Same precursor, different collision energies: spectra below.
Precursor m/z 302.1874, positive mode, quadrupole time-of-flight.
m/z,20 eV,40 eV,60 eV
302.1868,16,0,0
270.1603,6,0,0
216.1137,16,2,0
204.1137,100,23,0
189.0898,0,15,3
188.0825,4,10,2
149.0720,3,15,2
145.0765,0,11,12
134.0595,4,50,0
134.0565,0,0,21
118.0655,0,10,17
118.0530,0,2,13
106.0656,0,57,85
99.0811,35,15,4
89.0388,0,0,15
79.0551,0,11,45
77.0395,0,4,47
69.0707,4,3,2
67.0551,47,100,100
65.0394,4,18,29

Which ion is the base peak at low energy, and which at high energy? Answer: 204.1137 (C11H14N3O+) and 67.0551 (C5H7+), respectively.
Adduct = [M+H]+
Formula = C17H23N3O2
Smiles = CCc1noc(-c2ccc(C)c(NC(COC)C3CC3)c2)n1
Name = N-(1-cyclopropyl-2-methoxyethyl)-5-(3-ethyl-1,2,4-oxadiazol-5-yl)-2-methylaniline
